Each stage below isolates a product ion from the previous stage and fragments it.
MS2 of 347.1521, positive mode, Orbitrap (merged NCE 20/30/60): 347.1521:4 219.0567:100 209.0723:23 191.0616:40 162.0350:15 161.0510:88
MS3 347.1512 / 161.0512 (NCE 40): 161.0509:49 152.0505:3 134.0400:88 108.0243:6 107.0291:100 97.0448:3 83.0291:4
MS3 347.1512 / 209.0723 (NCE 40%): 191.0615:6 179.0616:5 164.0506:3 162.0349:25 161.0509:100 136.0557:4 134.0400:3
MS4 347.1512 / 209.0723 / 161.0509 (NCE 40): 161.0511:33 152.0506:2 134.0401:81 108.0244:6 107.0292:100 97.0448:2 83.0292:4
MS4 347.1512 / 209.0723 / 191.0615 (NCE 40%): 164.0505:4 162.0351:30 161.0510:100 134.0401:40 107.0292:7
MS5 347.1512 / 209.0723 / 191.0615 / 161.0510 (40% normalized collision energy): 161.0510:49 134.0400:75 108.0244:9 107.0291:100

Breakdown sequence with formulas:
C17H20FN4O3+, minus C8H14N2O3 gives C9H6FN2+
Which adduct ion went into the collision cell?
[M+H]+
Neutral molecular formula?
C17H19FN4O3
What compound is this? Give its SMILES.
C(C)(=O)N1CCN(C(=O)Cn2cnc3cc(F)c(C)cc3c2=O)CC1
